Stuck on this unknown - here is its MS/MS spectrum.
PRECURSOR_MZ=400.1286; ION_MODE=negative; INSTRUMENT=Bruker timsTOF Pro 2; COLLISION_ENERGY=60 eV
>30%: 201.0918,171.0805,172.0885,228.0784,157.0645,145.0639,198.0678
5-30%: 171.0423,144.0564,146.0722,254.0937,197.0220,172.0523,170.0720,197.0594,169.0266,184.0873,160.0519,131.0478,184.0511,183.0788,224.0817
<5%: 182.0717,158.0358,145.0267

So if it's [M-H]-, the molecule itself is 400.1286 + 1.0073 = 401.1359 Da.
Mass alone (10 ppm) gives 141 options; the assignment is C21H18F3N3O2, error +1.9 ppm, RDBE 13.
Working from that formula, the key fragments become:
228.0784 C12H10N3O2-, loss of C9H7F3
198.0678 C11H8N3O-, loss of C10H9F3O
172.0885 C10H10N3-, loss of C11H7F3O2
171.0423 C9H6F3-, loss of C12H11N3O2
144.0564 C8H6N3-, loss of C13H11F3O2
So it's O=C(Nc1ccc2[nH]c(C3CCCO3)nc2c1)C1CC1c1cc(F)c(F)c(F)c1, which fits C21H18F3N3O2.
